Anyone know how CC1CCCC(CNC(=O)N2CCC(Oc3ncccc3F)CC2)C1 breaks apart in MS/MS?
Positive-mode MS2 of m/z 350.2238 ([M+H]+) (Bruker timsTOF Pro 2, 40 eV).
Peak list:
data <- data.frame(mz = c(84.0820, 110.0610, 114.0361, 237.1971),
  RelativeIntensity = c(100, 15, 6, 9),
  annotation = c("C5H10N+", NA, "C5H5FNO+", NA))
